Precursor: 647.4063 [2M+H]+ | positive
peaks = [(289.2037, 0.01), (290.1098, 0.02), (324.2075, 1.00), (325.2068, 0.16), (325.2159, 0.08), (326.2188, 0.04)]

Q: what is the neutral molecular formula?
C20H25N3O
Major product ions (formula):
324.2075 C20H26N3O+
What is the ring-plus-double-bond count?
10
Instrument:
Bruker timsTOF Pro 2
Which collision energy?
20 eV
Collision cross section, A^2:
241.1
